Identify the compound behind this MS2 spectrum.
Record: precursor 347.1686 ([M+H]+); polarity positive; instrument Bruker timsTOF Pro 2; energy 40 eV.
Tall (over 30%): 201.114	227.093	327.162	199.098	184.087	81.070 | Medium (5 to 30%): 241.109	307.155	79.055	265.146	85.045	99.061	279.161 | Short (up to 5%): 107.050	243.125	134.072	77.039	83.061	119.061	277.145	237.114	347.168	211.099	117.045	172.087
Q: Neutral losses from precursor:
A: FH (hydrogen fluoride) to 327.162
Q: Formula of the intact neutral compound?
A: C18H20F2N4O
Q: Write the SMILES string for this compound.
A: C1(F)(F)CCCC1CC(=O)Nc1cccc(-c2nc(C3CC3)n[nH]2)c1
